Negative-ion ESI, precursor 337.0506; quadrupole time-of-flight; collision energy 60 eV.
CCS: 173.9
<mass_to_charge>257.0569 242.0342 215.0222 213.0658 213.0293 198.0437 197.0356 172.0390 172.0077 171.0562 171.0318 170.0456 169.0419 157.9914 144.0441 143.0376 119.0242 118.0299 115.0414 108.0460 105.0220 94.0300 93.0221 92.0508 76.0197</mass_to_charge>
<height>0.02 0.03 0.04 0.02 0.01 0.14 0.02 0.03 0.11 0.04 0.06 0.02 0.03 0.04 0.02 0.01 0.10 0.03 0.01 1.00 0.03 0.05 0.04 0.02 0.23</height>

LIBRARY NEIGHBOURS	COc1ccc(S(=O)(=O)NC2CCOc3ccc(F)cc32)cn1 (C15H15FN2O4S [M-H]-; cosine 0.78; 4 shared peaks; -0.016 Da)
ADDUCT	[M-H]-
FORMULA	C14H14N2O6S
FRAGMENTS	172.0077 C6H6NO3S-, 157.9914 C5H4NO3S-, 118.0299 C7H4NO-, 108.0460 C6H6NO-, 105.0220 C6H3NO-, 94.0300 C5H4NO-, 93.0221 C5H3NO-, 76.0197 C5H2N-
SMILES	COc1ccc(S(=O)(=O)Nc2cc(C(=O)O)ccc2OC)cn1
